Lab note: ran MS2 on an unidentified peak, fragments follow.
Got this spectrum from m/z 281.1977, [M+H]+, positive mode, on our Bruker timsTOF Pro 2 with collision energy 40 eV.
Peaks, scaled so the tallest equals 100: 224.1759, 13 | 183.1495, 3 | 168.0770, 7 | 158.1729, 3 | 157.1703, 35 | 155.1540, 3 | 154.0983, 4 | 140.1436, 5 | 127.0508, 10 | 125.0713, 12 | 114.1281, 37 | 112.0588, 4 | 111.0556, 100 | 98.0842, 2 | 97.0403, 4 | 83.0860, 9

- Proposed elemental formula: C14H24N4O2
- Structure, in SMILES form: Cc1nonc1CC(=O)N1CCN(C)CC1CC(C)C
- Give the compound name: 2-(4-methyl-1,2,5-oxadiazol-3-yl)-1-[4-methyl-2-(2-methylpropyl)piperazin-1-yl]ethan-1-one
